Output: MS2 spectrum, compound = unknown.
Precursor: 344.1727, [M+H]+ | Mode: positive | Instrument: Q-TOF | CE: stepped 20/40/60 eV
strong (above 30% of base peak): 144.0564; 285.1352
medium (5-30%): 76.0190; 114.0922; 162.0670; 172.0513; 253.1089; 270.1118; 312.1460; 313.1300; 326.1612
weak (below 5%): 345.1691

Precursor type [M+H]+; M(neutral) = 344.1727 - 1.0073 = 343.1654 Da.
For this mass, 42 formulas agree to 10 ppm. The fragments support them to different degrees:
C15H26N3O4P -2.0 ppm, 67%
C17H21N5O3 +2.9 ppm, 98%
C15H23F2N5S +3.5 ppm, 79%
C17H29NO2S2 +4.2 ppm, 67%
C11H22N9O2P +5.9 ppm, 95%
In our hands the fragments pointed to C17H21N5O3: +2.9 ppm, RDBE 10.
Reading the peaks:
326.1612 C17H20N5O2+, loss of water (H2O)
313.1300 C16H17N4O3+, loss of methylamine (CH5N)
312.1460 C16H18N5O2+, loss of methanol (CH4O)
285.1352 C15H17N4O2+, loss of C2H5NO
253.1089 C14H13N4O+, loss of C3H9NO2
172.0513 C9H6N3O+, loss of C8H16N2O2
144.0564 C8H6N3+, loss of C9H16N2O3
114.0922 C6H12NO+, loss of C11H10N4O2
76.0190 C5H2N+, loss of C12H20N4O3
Bond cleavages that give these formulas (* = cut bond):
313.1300 *C(=O)C1(COC)CCCN1C(=O)c1cc(-n2cccn2)ccn1
312.1460 *CC1(C(=O)NC)CCCN1C(=O)c1cc(-n2cccn2)ccn1
285.1352 *C1(COC)CCCN1C(=O)c1cc(-n2cccn2)ccn1
253.1089 *CC1(*)CCCN1C(=O)c1cc(-n2cccn2)ccn1
Match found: C17H21N5O3 / CNC(=O)C1(COC)CCCN1C(=O)c1cc(-n2cccn2)ccn1
